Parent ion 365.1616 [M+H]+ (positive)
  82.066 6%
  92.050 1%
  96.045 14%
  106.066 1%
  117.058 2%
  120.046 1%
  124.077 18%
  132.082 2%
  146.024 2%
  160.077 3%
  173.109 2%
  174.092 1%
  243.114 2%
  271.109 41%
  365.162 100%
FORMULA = C20H20N4O3
RDBE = 13
SMILES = Cc1noc(C)c1C(C)C(=O)Nc1cccc(C(=O)Nc2ccccn2)c1
NAME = 3-[2-(3,5-dimethyl-1,2-oxazol-4-yl)propanamido]-N-(pyridin-2-yl)benzamide
INSTRUMENT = Bruker timsTOF Pro 2
COLLISION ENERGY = 20/40/60 eV combined
CCS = 186.3
